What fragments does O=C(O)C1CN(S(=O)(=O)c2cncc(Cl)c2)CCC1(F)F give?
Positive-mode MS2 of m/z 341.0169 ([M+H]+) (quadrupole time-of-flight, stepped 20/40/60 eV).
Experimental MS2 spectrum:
<mz>99.0241 111.9954 113.0035 114.0116 130.0073 144.0450 164.0523 177.9726 275.0078 303.0000 341.0174</mz>
<intensity>21 41 35 27 8 9 25 22 10 16 100</intensity>
Collision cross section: 166.5
